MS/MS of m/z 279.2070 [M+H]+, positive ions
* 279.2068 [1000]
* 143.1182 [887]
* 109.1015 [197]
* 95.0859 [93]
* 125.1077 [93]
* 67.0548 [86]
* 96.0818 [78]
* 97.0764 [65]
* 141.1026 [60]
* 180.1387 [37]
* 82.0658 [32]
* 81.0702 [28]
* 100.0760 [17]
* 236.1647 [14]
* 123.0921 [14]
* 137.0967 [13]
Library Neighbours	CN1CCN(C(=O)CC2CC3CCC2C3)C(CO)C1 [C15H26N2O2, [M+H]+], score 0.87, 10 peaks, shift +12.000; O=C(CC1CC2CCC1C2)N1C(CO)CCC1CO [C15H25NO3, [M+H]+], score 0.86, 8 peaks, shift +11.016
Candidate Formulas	C16H26N2O2 (+1.1 ppm), C9H26N8S (-1.4 ppm), C13H27FN2O3 (-3.0 ppm), C15H31ClO2 (-5.5 ppm), C9H23FN8O (+6.6 ppm); 8 CHNOPSFCl formulas within 10 ppm
Formula	C16H26N2O2
Name	1-[(7R,8aS)-7-hydroxy-octahydropyrrolo[1,2-a]pyrazin-2-yl]-2-{bicyclo[2.2.1]heptan-2-yl}ethan-1-one
Smiles	O=C(CC1CC2CCC1C2)N1CCN2CC(O)CC2C1
Instrument	Bruker timsTOF Pro 2
Collision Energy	stepped 20/40/60 eV
Ccs	176.1
